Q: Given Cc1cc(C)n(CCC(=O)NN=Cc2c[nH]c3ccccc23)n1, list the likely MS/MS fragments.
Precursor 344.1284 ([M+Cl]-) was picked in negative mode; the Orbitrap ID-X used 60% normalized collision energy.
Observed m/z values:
{"peak_list": [[41.9980, 17, "CNO-"], [70.0293, 2, "C3H4NO-"], [95.0244, 3, "C4H3N2O-"], [95.0608, 31, "C5H7N2-"], [116.0499, 9, "C8H6N-"], [141.0451, 100, "C9H5N2-"], [143.0607, 31, "C9H7N2-"], [158.0712, 3, "C9H8N3-"], [212.0818, 13, "C12H10N3O-"]]}
